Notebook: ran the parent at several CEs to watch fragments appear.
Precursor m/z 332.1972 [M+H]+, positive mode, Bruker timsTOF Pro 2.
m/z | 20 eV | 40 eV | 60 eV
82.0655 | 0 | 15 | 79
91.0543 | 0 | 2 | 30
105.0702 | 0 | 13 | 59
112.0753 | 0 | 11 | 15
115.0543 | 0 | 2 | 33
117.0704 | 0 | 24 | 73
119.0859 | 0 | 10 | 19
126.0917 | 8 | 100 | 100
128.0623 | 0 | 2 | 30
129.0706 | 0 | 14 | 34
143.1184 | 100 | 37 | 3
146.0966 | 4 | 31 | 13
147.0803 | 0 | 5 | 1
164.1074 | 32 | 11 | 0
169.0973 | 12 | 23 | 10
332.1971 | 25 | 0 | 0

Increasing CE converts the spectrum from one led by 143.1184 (C7H15N2O+) to one led by 126.0917 (C7H12NO+).
FRAGMENTS: 169.0973 C8H13N2O2+; 164.1074 C10H14NO+; 146.0966 C10H12N+; 143.1184 C7H15N2O+; 129.0706 C10H9+; 128.0623 C10H8+; 126.0917 C7H12NO+; 119.0859 C9H11+
FORMULA: C18H25N3O3
SMILES: CN1CCC(CNC(=O)NCC2Cc3ccccc3CO2)CC1=O
